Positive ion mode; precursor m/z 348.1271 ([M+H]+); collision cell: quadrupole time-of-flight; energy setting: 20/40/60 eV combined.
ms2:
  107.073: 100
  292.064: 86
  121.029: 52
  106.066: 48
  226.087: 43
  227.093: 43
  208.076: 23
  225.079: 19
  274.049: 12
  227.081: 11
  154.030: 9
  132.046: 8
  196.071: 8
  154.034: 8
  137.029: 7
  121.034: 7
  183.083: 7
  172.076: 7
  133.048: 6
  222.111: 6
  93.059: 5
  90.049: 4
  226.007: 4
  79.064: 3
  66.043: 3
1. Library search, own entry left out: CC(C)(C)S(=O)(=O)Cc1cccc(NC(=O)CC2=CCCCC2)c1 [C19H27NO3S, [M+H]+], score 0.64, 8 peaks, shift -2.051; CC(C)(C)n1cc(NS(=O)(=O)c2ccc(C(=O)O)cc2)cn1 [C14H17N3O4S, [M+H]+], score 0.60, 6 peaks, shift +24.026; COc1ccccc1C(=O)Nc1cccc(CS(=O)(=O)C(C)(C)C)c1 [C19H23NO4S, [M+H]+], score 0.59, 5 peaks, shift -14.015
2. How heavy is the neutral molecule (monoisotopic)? 347.1191
3. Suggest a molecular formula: C18H21NO4S
4. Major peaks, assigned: 227.093 C14H13NO2+; 208.076 C14H10NO+; 183.083 C10H15OS+; 121.029 C7H5O2+; 107.073 C7H9N+; 106.066 C7H8N+; 90.049 C4H10S+
5. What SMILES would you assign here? CC(C)(C)S(=O)(=O)Cc1cccc(NC(=O)c2ccccc2O)c1
